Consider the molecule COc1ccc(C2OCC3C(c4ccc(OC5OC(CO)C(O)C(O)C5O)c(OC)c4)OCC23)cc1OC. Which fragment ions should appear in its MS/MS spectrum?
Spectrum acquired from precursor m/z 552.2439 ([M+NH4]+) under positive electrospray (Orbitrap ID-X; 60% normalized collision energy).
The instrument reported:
dominant, >30%	137.0598 [C8H9O2+]	151.0755 [C9H11O2+]	174.0679 [C11H10O2+]	175.0757 [C11H11O2+]	187.0755 [C12H11O2+]	189.0912 [C12H13O2+]	201.0913 [C13H13O2+]
intermediate, 5-30%	85.0284 [C4H5O2+]	129.0699 [C10H9+]	143.0493 [C10H7O+]	160.0520 [C10H8O2+]	291.1022 [C19H15O3+]
